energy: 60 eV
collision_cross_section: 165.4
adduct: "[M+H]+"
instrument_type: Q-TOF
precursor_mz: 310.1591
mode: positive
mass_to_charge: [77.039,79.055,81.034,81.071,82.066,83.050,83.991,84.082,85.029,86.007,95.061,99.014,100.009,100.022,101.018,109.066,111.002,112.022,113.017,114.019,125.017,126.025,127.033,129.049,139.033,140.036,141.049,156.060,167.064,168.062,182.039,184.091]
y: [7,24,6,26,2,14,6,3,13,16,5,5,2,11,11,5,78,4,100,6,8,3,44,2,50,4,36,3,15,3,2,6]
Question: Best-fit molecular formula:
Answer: C15H23N3O2S
Question: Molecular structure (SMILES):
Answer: c1cnc(N2CCCN(C(=O)CC3CCCOC3)CC2)s1
